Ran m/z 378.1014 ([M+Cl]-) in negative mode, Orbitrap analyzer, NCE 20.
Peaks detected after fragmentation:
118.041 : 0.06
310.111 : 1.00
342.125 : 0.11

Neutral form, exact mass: 343.1321
Elemental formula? C21H17N3O2
Fragment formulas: 342.125 C21H16N3O2-
What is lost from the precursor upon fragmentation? ClH (hydrogen chloride) to 342.125
List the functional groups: aniline nitrogen, benzene ring, imidazole
Compound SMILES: c1cc(NCc2ccc3c(c2)OCO3)cc(-c2nc3ccccc3[nH]2)c1
